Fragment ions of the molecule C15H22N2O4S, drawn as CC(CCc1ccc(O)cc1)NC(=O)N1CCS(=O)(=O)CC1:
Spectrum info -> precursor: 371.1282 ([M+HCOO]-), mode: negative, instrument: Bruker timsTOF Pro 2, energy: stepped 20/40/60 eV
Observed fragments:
dominant, above 30% of base peak:
325.1231 [C15H21N2O4S-] 134.0277 [C4H8NO2S-]
intermediate, 5-30%:
233.1289 [C13H17N2O2-] 207.1124 [C11H15N2O2-] 190.0876 [C11H12NO2-] 164.1078 [C10H14NO-]
minor, below 5%:
233.1417 119.0474 106.0464
